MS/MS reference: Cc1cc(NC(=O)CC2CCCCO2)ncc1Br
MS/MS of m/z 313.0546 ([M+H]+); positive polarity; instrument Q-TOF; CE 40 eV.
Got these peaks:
strong (>30%): 186.987 [C6H8BrN2+]
medium (5-30%): 85.065 [C5H9O+] 108.069 [C6H8N2+] 169.960 [C6H5BrN+] 212.966 [C7H6BrN2O+]
weak (<5%): 67.055 [C5H7+] 81.071 [C6H9+]
